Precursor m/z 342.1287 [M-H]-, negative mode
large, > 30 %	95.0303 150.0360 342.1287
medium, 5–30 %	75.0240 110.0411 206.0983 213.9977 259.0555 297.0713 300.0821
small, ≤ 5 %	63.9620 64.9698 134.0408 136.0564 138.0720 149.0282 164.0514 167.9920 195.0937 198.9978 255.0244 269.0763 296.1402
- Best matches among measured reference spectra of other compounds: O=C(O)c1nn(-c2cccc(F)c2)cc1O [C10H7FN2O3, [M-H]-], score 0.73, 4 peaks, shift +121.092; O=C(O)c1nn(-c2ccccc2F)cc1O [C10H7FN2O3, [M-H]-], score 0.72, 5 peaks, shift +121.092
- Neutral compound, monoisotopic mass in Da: 343.1366
- Formulas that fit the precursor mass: C26H17N (-0.4 ppm), C15H22FN3O3S (-1.8 ppm), C13H16F3N7O (-2.5 ppm); 27 CHNOPSFCl formulas within 5 ppm
- What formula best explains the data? C15H22FN3O3S
- Precursor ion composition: C15H21FN3O3S-
- Unsaturation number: 6
- Please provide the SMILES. CC1CC(NS(=O)(=O)c2cc(F)ccc2NCC(=O)N(C)C)C1
- Instrument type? Orbitrap ID-X, MSn scans merged into one pseudo-MS2
- CE: stepped or merged NCE 20/30/40/60
